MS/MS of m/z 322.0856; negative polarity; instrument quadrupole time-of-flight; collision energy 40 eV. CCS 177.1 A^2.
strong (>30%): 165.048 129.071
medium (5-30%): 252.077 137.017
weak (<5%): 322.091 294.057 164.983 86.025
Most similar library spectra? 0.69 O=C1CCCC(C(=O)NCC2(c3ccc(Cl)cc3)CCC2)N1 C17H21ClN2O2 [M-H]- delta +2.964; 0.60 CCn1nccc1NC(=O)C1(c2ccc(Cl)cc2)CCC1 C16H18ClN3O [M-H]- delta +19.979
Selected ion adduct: [M-H]-
Formulas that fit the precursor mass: C11H15F2N3O6 (0.0 ppm), C16H18ClNO4 (+1.4 ppm), C13H20F2NO2PS (+2.6 ppm), C10H10F5N7 (+3.4 ppm), C11H15F6NO3 (-8.5 ppm); 64 CHNOPSFCl formulas within 10 ppm
Candidate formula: C16H18ClNO4
Structure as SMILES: O=C(O)C1CN(C(=O)C2(c3ccc(Cl)cc3)CCC2)CCO1
Q: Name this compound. 4-[1-(4-chlorophenyl)cyclobutanecarbonyl]morpholine-2-carboxylic acid
